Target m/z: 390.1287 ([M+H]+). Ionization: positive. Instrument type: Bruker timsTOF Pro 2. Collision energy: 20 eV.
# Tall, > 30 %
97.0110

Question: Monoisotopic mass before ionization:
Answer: 389.1209
Question: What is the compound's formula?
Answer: C19H20FN3O3S
Question: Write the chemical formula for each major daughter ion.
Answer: 97.0110 C5H5S+
Question: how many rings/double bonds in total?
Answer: 11
Question: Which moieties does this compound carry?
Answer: amide; imide; urea; benzene ring; thiophene; aryl fluoride
Question: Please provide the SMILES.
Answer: CCC1(C)NC(=O)N(CC(=O)N(Cc2cccs2)c2ccc(F)cc2)C1=O
